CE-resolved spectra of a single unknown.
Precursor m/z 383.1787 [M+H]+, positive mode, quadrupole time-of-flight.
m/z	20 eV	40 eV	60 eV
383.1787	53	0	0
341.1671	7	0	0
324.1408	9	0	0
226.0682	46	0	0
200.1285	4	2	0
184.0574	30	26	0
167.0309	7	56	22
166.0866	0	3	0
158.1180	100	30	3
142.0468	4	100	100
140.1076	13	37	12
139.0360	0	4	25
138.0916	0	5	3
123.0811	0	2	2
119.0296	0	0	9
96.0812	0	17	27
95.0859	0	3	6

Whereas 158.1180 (C8H16NO2+) is the most intense fragment under gentle conditions, 142.0468 (C7H6F2N+) prevails under harsh ones.
Question: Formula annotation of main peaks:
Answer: 226.0682 C11H10F2NO2+, 184.0574 C9H8F2NO+, 167.0309 C9H5F2O+, 158.1180 C8H16NO2+, 142.0468 C7H6F2N+, 140.1076 C8H14NO+, 139.0360 C8H5F2+, 96.0812 C6H10N+
Question: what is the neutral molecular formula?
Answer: C19H24F2N2O4
Question: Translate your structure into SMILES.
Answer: C(C)(=O)NC(CC(=O)N1CCCC(CCC(=O)O)C1)c1c(F)cccc1F
